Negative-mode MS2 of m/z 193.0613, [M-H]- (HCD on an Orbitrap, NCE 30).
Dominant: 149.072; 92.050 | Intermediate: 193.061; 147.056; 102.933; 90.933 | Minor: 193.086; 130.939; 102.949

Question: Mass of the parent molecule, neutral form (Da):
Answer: 194.0691
Question: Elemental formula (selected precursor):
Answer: C9H9N2O3-
Question: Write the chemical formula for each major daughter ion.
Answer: 149.072 C8H9N2O-; 147.056 C8H7N2O-; 92.050 C6H6N-
Question: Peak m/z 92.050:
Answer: C6H6N-
Question: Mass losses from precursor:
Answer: CO2 (carbon dioxide) to 149.072; CH2O2 (formic acid (or H2O + CO)) to 147.056
Question: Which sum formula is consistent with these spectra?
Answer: C9H10N2O3
Question: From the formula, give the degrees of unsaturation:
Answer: 6
Question: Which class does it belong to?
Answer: Benzoic acids and derivatives
Question: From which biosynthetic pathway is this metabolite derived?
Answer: Amino acids and Peptides > Small peptides > Aminoacids
Question: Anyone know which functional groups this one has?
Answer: carboxylic acid; amide; aniline nitrogen; benzene ring
Question: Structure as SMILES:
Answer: Nc1ccc(C(=O)NCC(=O)O)cc1
Question: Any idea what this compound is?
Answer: 4-Aminohippuric acid
Question: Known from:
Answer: Daphnia magna
